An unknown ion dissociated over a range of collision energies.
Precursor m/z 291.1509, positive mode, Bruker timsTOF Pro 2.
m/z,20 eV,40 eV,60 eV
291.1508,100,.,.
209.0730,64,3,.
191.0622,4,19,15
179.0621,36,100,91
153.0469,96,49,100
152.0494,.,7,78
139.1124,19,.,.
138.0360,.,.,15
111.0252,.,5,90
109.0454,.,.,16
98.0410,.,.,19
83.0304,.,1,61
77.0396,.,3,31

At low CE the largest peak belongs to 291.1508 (C16H20FN2O2+); by high CE, 153.0469 (C7H6FN2O+) is largest.
1. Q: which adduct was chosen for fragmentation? [M+H]+
2. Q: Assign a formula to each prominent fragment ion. 209.0730 C10H10FN2O2+, 191.0622 C10H8FN2O+, 179.0621 C9H8FN2O+, 153.0469 C7H6FN2O+, 139.1124 C9H15O+, 138.0360 C7H5FNO+, 109.0454 C7H6F+
3. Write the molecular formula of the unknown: C16H19FN2O2
4. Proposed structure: Fc1ccc2oc(NC3CCOC4(CCCC4)C3)nc2c1
